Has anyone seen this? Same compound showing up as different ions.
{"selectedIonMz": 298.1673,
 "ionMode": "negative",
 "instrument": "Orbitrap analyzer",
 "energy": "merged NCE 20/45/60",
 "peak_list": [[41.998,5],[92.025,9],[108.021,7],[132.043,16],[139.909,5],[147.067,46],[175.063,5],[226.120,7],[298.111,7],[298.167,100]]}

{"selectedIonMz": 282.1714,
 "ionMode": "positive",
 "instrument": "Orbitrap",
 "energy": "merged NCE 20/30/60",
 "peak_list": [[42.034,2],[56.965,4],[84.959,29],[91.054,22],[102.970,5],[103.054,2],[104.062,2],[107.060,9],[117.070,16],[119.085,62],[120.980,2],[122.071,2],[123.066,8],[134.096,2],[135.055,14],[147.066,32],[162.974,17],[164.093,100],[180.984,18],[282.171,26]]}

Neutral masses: 299.1746 from 298.1673 as [M-H]-; 299.1747 from 282.1714 as [M+H-H2O]+.
FORMULA	C16H21N5O
FRAGMENTS	from the [M+H-H2O]+ precursor, 164.093 C7H10N5+; 147.066 C7H7N4+; 91.054 C7H7+
SMILES	Cn1ccc(-c2[nH]ncc2C(=O)NC2CC23CCCCC3)n1
